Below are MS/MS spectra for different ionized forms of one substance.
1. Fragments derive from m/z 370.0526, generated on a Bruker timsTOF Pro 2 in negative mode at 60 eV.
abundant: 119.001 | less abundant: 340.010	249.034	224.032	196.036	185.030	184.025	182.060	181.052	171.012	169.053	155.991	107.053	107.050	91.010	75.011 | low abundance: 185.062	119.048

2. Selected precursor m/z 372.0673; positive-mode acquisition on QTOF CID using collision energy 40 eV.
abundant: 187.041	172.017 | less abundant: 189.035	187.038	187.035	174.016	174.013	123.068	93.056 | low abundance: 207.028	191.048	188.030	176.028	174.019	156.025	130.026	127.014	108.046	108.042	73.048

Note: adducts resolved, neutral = 371.0599 from 370.0526 as [M-H]-, 371.0600 from 372.0673 as [M+H]+.
{"formula": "C16H18ClNO5S", "fragments": "from the [M+H]+ precursor, 187.041 C8H11O3S+; 172.017 C7H7ClNO2+; 123.068 C7H9NO+", "smiles": "COc1cc(NS(=O)(=O)c2cc(C)ccc2OC)c(OC)cc1Cl"}
